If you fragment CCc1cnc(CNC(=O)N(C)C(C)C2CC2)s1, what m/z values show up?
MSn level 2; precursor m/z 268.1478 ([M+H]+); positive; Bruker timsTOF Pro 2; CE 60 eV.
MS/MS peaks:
m/z (Th)     Height
-------------------------
65.038       27
69.070       4
70.995       5
82.064       4
85.012       4
93.058       8
97.011       10
99.027       100
111.015      9
126.038      53
128.032      2
Ion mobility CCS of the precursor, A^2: 165.0
